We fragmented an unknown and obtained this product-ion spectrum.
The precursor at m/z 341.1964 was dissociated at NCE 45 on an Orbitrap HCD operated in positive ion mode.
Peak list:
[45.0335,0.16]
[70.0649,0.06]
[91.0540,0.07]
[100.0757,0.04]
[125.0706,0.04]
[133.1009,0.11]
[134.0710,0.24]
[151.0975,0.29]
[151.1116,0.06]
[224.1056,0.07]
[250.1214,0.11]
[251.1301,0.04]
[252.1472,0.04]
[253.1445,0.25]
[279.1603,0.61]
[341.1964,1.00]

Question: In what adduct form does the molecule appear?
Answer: [M+H]+
Question: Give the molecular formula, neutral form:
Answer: C19H24N4O2
Question: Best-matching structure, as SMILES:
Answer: c1(NCCOCCO)cc(C)nc2c(-c3ccccc3)c(CC)nn12
